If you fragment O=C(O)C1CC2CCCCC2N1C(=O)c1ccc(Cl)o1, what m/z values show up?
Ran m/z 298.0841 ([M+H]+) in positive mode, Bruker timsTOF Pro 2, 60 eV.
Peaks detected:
SMALL PEAKS, up to 5% | 77.040 [C6H5+]
MID-SIZE PEAKS, 5 to 30% | 72.985 [C3H2Cl+],79.055 [C6H7+],100.980 [C4H2ClO+]
BIG PEAKS, over 30% | 128.974 [C5H2ClO2+]
Collision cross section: 162.1
